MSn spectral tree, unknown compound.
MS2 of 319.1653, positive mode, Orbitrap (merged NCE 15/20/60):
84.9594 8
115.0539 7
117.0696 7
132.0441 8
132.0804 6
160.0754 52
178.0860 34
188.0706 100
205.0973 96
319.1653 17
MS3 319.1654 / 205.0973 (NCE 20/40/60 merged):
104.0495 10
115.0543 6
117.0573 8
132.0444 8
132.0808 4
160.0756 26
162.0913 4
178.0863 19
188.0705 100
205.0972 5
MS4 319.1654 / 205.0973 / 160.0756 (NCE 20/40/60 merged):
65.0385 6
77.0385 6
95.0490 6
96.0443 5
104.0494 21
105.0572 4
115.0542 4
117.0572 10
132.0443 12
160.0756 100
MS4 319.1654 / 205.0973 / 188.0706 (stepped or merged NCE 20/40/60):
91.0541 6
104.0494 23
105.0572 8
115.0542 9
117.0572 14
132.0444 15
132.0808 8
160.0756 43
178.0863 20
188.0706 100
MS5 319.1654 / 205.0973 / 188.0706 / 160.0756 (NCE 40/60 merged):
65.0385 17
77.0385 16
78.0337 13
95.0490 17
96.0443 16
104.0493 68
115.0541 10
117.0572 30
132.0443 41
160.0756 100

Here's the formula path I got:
C17H23N2O4+, minus C6H10O2 gives C11H13N2O2+, minus CH3NO gives C10H10NO+
C17H23N2O4+, minus C6H10O2 gives C11H13N2O2+, minus H3N gives C11H10NO2+, minus CO gives C10H10NO+
1. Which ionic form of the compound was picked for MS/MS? [M+H]+
2. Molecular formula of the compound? C17H22N2O4
3. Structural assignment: C1(=O)CCCN1c1cccc(C(=O)NC2(CO)CCOCC2)c1
